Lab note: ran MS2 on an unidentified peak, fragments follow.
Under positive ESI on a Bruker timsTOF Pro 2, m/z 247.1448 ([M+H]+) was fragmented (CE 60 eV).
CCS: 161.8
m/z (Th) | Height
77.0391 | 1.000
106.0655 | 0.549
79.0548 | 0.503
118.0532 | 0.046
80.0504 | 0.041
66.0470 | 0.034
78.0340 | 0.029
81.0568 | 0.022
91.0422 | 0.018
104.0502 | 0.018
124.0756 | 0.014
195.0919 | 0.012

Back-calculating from [M+H]+, 247.1448 - 1.0073 yields a neutral mass of 246.1375 Da.
formula_candidates=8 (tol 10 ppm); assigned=C14H18N2O2; error=+2.8 ppm; rdbe=7
Given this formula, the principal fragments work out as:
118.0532 C7H6N2+, loss of C7H13O2
106.0655 C7H8N+, loss of C7H11NO2
80.0504 C5H6N+, loss of C9H13NO2
79.0548 C6H7+, loss of C8H12N2O2
77.0391 C6H5+, loss of C8H14N2O2
66.0470 C5H6+, loss of C9H13N2O2
Bond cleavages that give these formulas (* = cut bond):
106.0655 *c1cc(CC)ccn1
80.0504 *c1ccnc(*)c1
Annotation: C=CC1OCCC1NC(=O)c1cc(CC)ccn1, C14H18N2O2
